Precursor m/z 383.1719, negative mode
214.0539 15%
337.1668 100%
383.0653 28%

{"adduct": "[M+HCOO]-", "formula": "C19H22N4O2", "fragments": "337.1668 C19H21N4O2-", "instrument": "Orbitrap ID-X", "collision_energy": "NCE 20%"}
